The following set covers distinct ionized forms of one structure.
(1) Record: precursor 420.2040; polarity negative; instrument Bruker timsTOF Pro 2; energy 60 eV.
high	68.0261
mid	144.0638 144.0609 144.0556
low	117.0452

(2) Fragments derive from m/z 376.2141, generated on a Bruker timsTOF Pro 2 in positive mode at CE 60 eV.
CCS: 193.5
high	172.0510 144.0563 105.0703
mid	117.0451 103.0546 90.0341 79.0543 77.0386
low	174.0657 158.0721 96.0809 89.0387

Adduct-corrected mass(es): 375.2058 from 420.2040 as [M+HCOO]-, 375.2068 from 376.2141 as [M+H]+.
Question: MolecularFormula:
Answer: C22H25N5O
Question: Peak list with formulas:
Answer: from the [M+H]+ precursor, 172.0510 C9H6N3O+, 144.0563 C8H6N3+, 105.0703 C8H9+, 79.0543 C6H7+, 77.0386 C6H5+
Question: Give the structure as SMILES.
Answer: O=C(NCC1CCN(CCc2ccccc2)C1)c1cccc(-n2cncn2)c1
